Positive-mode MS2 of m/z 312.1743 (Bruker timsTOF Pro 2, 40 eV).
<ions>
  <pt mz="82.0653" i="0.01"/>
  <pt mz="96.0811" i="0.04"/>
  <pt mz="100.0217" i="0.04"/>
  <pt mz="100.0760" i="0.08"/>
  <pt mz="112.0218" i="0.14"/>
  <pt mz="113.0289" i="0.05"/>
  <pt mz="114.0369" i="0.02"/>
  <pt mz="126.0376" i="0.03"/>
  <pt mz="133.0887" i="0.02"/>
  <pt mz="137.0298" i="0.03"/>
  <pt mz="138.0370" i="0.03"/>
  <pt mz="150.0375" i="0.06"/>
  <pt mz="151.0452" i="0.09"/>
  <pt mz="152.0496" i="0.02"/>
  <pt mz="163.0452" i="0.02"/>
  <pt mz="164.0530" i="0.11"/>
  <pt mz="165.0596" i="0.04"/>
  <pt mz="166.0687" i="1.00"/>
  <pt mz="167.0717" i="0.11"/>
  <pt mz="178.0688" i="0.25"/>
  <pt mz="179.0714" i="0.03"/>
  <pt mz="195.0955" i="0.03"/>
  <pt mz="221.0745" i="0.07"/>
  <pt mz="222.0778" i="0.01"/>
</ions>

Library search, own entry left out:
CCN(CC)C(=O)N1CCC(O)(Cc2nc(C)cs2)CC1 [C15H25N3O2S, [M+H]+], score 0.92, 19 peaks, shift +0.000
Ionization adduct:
[M+H]+
Monoisotopic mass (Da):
311.1667
Formula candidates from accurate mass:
C15H25N3O2S (+0.9 ppm), C23H21N (-1.2 ppm), C10H20F3N7O (-3.6 ppm), C20H22FNO (-4.9 ppm), C15H22FN3O3 (+8.0 ppm); 25 CHNOPSFCl formulas within 10 ppm
What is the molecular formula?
C15H25N3O2S
Precursor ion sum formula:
C15H26N3O2S+
What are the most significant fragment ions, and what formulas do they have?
178.0688 C10H12NS+; 166.0687 C9H12NS+; 164.0530 C9H10NS+; 151.0452 C8H9NS+; 112.0218 C5H6NS+
Substructures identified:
alcohol; urea; piperidine; thiazole
Proposed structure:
c1(CC2(O)CCN(C(=O)N(C)C(C)C)CC2)nc(C)cs1
Annotated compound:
4-hydroxy-N-methyl-4-[(4-methyl-1,3-thiazol-2-yl)methyl]-N-(propan-2-yl)piperidine-1-carboxamide
